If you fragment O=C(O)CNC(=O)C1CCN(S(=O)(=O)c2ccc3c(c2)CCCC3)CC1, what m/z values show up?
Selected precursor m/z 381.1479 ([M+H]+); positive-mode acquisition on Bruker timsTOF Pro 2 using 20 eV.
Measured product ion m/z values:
dominant (> 30 %): 278.122; 306.117; 381.149 | intermediate (5–30 %): 224.075 | minor (≤ 5 %): 131.086; 195.048; 308.116; 363.136
CCS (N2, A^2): 188.4
